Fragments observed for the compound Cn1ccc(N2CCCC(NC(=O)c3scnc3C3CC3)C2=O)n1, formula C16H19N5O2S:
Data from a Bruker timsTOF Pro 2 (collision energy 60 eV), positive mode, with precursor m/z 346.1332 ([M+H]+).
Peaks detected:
80.050	10	C5H6N+
97.011	100
99.006	5
108.056	13	C5H6N3+
110.072	5	C5H8N3+
124.022	33	C6H6NS+
135.079	3
148.088	3	C8H10N3+
150.103	25	C8H12N3+
152.017	4	C7H6NOS+
CCS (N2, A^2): 182.6
